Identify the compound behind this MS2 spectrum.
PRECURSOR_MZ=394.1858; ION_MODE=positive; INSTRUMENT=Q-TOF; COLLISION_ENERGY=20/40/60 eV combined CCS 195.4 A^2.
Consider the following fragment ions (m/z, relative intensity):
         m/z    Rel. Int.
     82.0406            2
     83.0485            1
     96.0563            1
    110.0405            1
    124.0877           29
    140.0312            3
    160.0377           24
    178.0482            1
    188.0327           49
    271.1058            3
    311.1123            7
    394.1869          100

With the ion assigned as [M+H]+, the free molecule has mass 394.1858 - 1.0073 = 393.1785.
Elemental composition C19H22F3N5O (+2.2 ppm, RDBE 10), picked from 83 formulas within 10 ppm.
Peak-by-peak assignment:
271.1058 C13H14F3N2O+, loss of C6H9N3
188.0327 C8H5F3NO+, loss of C11H18N4
160.0377 C7H5F3N+, loss of C12H18N4O
140.0312 C7H4F2N+, loss of C12H19FN4O
Structural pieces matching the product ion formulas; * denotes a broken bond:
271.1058 *C1CCCCN1C(=O)c1ccc(C(F)(F)F)nc1C
188.0327 *C(=O)c1ccc(C(F)(F)F)nc1C
160.0377 *c1ccc(C(F)(F)F)nc1C
Match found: C19H22F3N5O / C(=O)(c1ccc(C(F)(F)F)nc1C)N1CCCCC1c1nnc2n1CCCC2
